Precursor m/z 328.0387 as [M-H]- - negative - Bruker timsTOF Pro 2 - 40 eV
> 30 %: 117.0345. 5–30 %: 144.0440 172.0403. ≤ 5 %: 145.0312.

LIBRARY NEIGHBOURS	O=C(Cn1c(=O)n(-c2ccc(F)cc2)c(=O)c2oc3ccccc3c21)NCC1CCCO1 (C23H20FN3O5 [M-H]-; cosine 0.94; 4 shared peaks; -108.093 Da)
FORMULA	C17H12ClNO4
PRECURSOR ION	C17H11ClNO4-
FRAGMENTS	172.0403 C10H6NO2-, 144.0440 C9H6NO-, 117.0345 C8H5O-
SMILES	O=C(NCc1c(C(=O)O)oc2ccccc12)c1ccccc1Cl
